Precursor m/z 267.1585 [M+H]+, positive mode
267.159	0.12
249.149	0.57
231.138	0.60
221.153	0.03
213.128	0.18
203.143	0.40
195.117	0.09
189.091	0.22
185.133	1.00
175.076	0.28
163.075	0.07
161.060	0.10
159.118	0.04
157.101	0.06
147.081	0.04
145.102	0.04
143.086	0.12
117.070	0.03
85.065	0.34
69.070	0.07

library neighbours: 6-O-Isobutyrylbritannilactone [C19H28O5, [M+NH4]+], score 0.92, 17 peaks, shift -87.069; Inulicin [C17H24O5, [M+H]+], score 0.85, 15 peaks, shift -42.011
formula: C15H22O4
fragments: 249.149 C15H21O3+; 231.138 C15H19O2+; 185.133 C14H17+
neutral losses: H2O (water) to 249.149; H4O2 (two waters) to 231.138
rdbe: 5
np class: Terpenoids / Sesquiterpenoids
smiles: OCCCC(C)C1=C(C)CC2OC(=O)C(=C)C2C1O
name: britannilactone
instrument: Orbitrap ID-X
collision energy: NCE 15
